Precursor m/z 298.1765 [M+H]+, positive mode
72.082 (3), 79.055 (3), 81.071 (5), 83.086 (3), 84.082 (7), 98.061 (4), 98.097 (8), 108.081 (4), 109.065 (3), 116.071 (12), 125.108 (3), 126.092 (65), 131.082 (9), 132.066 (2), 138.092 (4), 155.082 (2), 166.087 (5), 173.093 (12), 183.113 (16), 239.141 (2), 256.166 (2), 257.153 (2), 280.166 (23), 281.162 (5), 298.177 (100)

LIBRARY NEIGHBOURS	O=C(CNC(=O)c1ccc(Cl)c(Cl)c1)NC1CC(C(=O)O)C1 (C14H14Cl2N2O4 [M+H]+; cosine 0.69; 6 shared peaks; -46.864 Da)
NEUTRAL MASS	297.1689
FORMULA	C14H23N3O4
PRECURSOR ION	C14H24N3O4+
FRAGMENTS	280.166 C14H22N3O3+, 183.113 C9H15N2O2+, 126.092 C7H12NO+
DIAGNOSTIC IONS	84.082 = tetrahydropyridinium (piperidine type)
SMILES	CC(=O)N1CC(OCC(=O)NC2CCC(=O)NC2(C)C)C1
INSTRUMENT	Bruker timsTOF Pro 2
COLLISION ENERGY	stepped 20/40/60 eV
CCS	161.6
